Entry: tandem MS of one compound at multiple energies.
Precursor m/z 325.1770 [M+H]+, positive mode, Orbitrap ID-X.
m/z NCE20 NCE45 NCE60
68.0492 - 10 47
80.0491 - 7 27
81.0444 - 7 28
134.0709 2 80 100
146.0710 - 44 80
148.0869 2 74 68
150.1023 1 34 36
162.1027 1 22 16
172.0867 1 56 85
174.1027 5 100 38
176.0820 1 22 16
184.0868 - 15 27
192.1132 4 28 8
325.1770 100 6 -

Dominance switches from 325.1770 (C17H21N6O+) to 134.0709 (C7H8N3+) across the collision energy range.
{"fragments": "192.1132 C10H14N3O+; 184.0868 C11H10N3+; 176.0820 C9H10N3O+; 174.1027 C10H12N3+; 172.0867 C10H10N3+; 162.1027 C9H12N3+; 150.1023 C8H12N3+; 148.0869 C8H10N3+", "formula": "C17H20N6O", "smiles": "Cc1cc(NCC2CCC(c3nc(C4CC4)n[nH]3)O2)c(C#N)cn1"}
